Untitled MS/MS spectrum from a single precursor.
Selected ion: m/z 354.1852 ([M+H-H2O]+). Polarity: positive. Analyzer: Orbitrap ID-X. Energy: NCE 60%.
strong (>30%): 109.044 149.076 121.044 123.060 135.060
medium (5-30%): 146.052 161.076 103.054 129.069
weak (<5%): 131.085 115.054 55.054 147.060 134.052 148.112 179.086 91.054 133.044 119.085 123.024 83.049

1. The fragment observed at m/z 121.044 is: C8H6F+
2. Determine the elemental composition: C22H26FNO3
3. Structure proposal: Cc1cc(C)cc(C(O)CNC(=O)C2(c3ccc(F)cc3)CCOCC2)c1
